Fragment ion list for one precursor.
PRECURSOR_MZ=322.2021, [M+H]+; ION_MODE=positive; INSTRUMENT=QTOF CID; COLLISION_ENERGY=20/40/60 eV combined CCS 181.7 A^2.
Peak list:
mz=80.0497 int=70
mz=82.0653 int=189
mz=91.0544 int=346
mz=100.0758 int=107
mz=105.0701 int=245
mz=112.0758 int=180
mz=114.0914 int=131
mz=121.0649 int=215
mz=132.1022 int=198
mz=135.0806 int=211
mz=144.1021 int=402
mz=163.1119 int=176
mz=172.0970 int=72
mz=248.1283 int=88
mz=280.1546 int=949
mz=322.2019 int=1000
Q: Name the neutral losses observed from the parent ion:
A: C3H6 (propene) to 280.1546
Q: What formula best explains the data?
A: C18H27NO4
Q: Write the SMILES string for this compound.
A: C1(CO)CC(OC)CN1C(=O)COc1cc(C)ccc1C(C)C
Q: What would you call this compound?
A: 1-[(2S,4R)-2-(hydroxymethyl)-4-methoxypyrrolidin-1-yl]-2-[5-methyl-2-(propan-2-yl)phenoxy]ethan-1-one
